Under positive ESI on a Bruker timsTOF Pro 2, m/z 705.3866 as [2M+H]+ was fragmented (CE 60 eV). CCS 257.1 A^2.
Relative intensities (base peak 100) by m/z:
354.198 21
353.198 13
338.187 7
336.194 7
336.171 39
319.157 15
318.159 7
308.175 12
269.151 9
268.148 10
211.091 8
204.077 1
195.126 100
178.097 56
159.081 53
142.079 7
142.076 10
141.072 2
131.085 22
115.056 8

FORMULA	C20H24N4O2
SMILES	CC1C(C(=O)N2CCC(c3nc(C(N)=O)c[nH]3)CC2)C1c1ccccc1
